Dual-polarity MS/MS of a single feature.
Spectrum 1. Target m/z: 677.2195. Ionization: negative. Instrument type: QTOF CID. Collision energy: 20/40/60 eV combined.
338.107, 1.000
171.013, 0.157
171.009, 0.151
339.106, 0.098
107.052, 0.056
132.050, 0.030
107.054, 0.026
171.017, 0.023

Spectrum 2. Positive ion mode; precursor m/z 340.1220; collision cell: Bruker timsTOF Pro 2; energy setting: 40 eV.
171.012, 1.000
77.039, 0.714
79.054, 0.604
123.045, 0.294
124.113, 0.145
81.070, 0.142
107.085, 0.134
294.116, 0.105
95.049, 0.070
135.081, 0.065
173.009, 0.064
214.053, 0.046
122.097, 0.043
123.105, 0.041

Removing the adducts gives 339.1134 from 677.2195 as [2M-H]-, 339.1147 from 340.1220 as [M+H]+.
1. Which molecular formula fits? C16H21NO5S
2. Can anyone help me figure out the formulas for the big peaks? from the [2M-H]- precursor, 338.107 C16H20NO5S-; 171.013 C7H7O3S-; 107.052 C7H7O-
3. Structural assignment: COc1ccccc1S(=O)(=O)N1C(C(=O)O)CC2CCCCC21
